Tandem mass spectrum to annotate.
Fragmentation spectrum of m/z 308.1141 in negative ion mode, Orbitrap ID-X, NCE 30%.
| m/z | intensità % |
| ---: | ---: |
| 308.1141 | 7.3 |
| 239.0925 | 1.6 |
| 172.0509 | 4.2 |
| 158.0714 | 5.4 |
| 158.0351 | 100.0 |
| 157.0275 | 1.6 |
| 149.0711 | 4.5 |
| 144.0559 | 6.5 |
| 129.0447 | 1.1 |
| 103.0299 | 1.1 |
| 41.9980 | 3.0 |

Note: [M-H]- assumed; M = 308.1141 + 1.0073 = 309.1214 Da.
Candidate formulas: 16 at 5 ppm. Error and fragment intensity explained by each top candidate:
C16H15N5O2 -3.9 ppm, 99%
C10H19F4NO5 +4.7 ppm, 91%
C8H17ClFN9O -4.8 ppm, 17%
The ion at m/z 149.0711 discriminates the candidates: C16H15N5O2 gives C8H9N2O-, while C10H19F4NO5 offers no subformula.
C16H15N5O2 (-3.9 ppm, RDBE 12) gives the best fit to the product ions.
Fragment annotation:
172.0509 C9H6N3O-, loss of C7H8N2O
158.0714 C9H8N3-, loss of C7H6N2O2
158.0351 C8H4N3O-, loss of C8H10N2O
149.0711 C8H9N2O-, loss of C8H5N3O
144.0559 C8H6N3-, loss of C8H8N2O2
Explained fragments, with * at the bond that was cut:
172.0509 *CN(CC(*)=O)c1ccc(C#N)cn1
158.0714 *CCN(C*)c1ccc(C#N)cn1
158.0351 *C(=O)CN(*)c1ccc(C#N)cn1
149.0711 *CCN(*)c1ccnc(OC)c1
Spectrum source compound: COc1cc(N2CCN(c3ccc(C#N)cn3)CC2=O)ccn1, C16H15N5O2.
